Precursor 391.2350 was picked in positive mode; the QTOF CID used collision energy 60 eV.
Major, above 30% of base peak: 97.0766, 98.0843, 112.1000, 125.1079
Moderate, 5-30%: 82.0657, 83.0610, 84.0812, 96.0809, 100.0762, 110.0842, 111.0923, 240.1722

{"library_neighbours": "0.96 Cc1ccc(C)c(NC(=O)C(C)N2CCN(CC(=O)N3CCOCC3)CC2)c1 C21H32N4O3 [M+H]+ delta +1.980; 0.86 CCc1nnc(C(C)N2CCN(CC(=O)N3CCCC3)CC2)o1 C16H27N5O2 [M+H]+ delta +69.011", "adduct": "[M+H]+", "formula": "C20H30N4O4", "precursor_ion": "C20H31N4O4+", "name": "N-(4-methoxyphenyl)-2-{4-[2-(morpholin-4-yl)-2-oxoethyl]piperazin-1-yl}propanamide", "smiles": "COc1ccc(NC(=O)C(C)N2CCN(CC(=O)N3CCOCC3)CC2)cc1"}
